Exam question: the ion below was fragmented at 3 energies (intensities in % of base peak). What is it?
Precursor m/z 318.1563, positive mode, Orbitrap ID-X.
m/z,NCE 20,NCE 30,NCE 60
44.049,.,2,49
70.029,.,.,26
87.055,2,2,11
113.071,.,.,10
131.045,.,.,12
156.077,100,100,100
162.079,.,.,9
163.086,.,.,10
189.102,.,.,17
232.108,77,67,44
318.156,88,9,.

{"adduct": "[M+H]+", "fragments": "232.108 C12H14N3O2+, 189.102 C11H13N2O+, 156.077 C6H10N3O2+, 87.055 C3H7N2O+, 70.029 C3H4NO+, 44.049 C2H6N+", "formula": "C15H19N5O3", "smiles": "Cc1nn(CCNC(=O)N2CCNC2=O)c(C)c1-c1ccco1"}
